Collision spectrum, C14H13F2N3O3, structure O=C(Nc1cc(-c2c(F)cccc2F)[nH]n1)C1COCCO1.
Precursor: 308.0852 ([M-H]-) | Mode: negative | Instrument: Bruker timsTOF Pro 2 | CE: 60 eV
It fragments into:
LARGE [>30%]: [119.031	194.053 [C9H6F2N3-]	220.033 [C10H4F2N3O-]]
MEDIUM [5-30%]: [113.021 [C6H3F2-]]
SMALL [<5%]: [100.019	153.022	184.037	195.065]
Collision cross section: 172.5
